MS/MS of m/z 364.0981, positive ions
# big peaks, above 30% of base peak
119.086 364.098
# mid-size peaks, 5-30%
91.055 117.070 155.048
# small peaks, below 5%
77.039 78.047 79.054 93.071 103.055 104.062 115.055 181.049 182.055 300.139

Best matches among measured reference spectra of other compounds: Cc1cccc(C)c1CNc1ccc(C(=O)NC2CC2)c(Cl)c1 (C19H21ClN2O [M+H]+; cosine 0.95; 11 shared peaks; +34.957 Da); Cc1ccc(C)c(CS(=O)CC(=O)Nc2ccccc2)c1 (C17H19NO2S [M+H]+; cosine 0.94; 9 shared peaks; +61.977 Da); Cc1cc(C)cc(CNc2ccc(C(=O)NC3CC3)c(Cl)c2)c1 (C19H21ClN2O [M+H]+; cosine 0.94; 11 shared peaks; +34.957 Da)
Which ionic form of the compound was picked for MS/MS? [M+Na]+
Formula: C19H19NO3S
Identity: 3-{[(2,5-dimethylphenyl)methanesulfonyl]methyl}-5-phenyl-1,2-oxazole
Annotation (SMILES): Cc1ccc(C)c(CS(=O)(=O)Cc2cc(-c3ccccc3)on2)c1
Which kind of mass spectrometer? Bruker timsTOF Pro 2
Energy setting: 20/40/60 eV combined
CCS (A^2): 187.7
